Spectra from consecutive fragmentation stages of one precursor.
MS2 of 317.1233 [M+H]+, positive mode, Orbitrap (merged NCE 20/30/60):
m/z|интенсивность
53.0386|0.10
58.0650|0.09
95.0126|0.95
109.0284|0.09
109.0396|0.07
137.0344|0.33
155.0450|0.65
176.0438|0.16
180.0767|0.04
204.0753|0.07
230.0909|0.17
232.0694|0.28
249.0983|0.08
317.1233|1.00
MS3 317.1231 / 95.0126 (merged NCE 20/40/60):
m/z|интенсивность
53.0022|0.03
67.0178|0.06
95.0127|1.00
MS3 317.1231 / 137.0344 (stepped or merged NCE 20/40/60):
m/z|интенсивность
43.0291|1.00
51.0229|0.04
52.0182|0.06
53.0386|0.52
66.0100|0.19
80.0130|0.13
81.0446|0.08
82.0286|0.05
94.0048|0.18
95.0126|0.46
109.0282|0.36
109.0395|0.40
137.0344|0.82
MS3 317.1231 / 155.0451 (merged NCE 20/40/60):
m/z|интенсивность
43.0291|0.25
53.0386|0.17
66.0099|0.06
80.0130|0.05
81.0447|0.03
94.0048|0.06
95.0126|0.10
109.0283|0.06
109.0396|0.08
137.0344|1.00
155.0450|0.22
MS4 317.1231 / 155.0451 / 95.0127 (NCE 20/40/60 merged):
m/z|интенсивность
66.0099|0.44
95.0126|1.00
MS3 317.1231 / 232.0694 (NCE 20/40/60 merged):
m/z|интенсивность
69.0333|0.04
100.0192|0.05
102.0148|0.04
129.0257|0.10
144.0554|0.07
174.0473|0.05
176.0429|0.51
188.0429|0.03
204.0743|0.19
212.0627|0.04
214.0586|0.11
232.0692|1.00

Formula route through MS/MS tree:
C15H17N4O4+, minus C10H14N4O2 gives C5H3O2+
C15H17N4O4+, minus C9H12N2O2 gives C6H5N2O2+
- Molecular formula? C15H16N4O4
- SMILES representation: Cn1nc(C(=O)N2CCN(C(=O)c3ccco3)CC2)ccc1=O
